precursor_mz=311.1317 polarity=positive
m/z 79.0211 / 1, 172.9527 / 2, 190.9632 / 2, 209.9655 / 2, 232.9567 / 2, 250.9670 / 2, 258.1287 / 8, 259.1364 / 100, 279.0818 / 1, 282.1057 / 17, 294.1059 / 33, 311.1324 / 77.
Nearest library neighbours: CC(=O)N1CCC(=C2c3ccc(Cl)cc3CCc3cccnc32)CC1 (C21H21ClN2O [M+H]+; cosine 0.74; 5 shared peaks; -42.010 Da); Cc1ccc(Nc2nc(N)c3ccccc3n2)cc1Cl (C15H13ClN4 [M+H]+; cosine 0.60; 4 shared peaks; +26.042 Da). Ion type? [M+H]+. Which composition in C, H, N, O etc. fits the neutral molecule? C19H19ClN2. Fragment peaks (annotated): 294.1059 C19H17ClN+, 282.1057 C18H17ClN+, 259.1364 C19H17N+, 258.1287 C19H16N+. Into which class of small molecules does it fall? Organoheterocyclic compounds > Benzocycloheptapyridines. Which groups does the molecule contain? secondary amine; benzene ring; pyridine; aryl chloride. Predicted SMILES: Clc1ccc2c(c1)CCc1cccnc1C2=C1CCNCC1. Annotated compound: Desloratadine. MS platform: Orbitrap ID-X. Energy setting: NCE 20%.
